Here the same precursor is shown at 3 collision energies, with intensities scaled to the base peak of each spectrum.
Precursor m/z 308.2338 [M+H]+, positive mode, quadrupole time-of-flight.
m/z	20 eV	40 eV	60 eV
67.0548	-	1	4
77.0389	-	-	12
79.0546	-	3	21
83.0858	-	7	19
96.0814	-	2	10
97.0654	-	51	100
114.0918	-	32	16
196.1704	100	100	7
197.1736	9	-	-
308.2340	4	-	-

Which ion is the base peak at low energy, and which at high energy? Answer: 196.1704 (C12H22NO+) and 97.0654 (C6H9O+), respectively.
Which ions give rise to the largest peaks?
196.1704 C12H22NO+, 114.0918 C6H12NO+, 97.0654 C6H9O+, 96.0814 C6H10N+, 83.0858 C6H11+, 79.0546 C6H7+, 77.0389 C6H5+
What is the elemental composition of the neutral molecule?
C17H29N3O2
Deduced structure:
C1(NC(c2nc(C(C)C)no2)C2CCOCC2)CCCCC1
